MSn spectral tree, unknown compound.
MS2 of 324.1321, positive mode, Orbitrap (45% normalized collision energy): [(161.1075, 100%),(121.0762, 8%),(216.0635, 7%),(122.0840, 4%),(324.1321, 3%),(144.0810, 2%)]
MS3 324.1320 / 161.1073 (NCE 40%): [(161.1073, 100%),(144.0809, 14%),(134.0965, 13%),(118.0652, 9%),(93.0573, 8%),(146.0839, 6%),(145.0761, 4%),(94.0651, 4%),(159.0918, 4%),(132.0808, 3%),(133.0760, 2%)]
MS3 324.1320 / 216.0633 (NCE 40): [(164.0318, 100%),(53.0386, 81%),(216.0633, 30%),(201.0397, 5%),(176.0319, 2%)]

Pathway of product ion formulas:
C16H17F3N3O+, minus C6H4F3NO gives C10H13N2+
C16H17F3N3O+, minus C6H8N2 gives C10H9F3NO+
Which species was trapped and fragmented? [M+H]+. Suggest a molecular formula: C16H16F3N3O. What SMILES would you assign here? Cc1cc(N2CCC(Oc3ccc(C(F)(F)F)cn3)C2)ccn1.
